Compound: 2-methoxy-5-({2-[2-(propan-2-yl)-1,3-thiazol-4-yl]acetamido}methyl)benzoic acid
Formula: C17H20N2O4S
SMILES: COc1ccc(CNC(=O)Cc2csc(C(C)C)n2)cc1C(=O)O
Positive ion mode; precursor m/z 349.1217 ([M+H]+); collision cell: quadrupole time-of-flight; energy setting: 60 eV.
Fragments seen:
<p m="70.9954" h="5"/>; <p m="77.0387" h="36"/> = C6H5+; <p m="105.0339" h="41"/> = C7H5O+; <p m="133.0290" h="100"/> = C8H5O2+; <p m="140.0530" h="4"/> = C7H10NS+; <p m="165.0558" h="15"/> = C9H9O3+
Collision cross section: 175.6
